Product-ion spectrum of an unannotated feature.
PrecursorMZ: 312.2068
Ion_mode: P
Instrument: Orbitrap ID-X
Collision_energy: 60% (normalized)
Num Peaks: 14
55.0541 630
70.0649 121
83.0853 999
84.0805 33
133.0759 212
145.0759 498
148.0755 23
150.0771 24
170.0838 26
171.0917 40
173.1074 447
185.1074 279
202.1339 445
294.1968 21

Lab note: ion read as [M+H]+, so M = 312.2068 - 1.0073 = 311.1995 Da.
My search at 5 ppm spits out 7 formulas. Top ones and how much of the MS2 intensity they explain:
C9H23F2N9O +0.5 ppm, 79%
C19H25N3O -0.8 ppm, 99%
C11H29N5O3S +1.3 ppm, 55%
C12H22FN9 +4.2 ppm, 90%
C16H26FN3O2 -4.4 ppm, 54%
The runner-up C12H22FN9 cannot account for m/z 294.1968, which C19H25N3O explains as C19H24N3+.
C19H25N3O is favoured by the fragmentation data (-0.8 ppm; RDBE 9).
Candidate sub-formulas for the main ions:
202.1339 C12H16N3+, loss of C7H10O
173.1074 C11H13N2+, loss of C8H13NO
145.0759 C9H9N2+, loss of C10H17NO
83.0853 C6H11+, loss of C13H15N3O
55.0541 C4H7+, loss of C15H19N3O
Observed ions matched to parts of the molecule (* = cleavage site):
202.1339 *N1CCCC(c2nc3ccccc3[nH]2)C1
83.0853 *C1CCCCC1
Everything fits O=C(C1CCCCC1)N1CCCC(c2nc3ccccc3[nH]2)C1, a C19H25N3O molecule.
